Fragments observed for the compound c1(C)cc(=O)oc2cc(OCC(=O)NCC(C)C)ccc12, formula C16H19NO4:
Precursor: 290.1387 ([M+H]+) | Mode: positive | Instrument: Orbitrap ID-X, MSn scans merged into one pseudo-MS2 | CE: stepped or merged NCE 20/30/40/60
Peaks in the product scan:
msms = [(68.9971, 8, "C3HO2+"), (91.0542, 11), (95.0491, 19, "C6H7O+"), (103.0542, 16, "C8H7+"), (105.0697, 15), (121.0647, 18), (177.0547, 100, "C10H9O3+"), (290.1384, 31, "C16H20NO4+")]
